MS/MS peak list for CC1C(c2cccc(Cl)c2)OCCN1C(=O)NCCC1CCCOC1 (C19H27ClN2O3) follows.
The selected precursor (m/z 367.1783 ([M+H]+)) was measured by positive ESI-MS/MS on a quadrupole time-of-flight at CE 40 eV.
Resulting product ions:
#m/e|intensity|Ion
115.055|8|C9H7+
125.017|8|C7H6Cl+
151.032|13|C9H8Cl+
168.058|17|C9H11ClN+
169.042|15|C9H10ClO+
194.074|12|C11H13ClN+
212.084|100|C11H15ClNO+
238.064|8|C12H13ClNO2+
CCS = 184.4
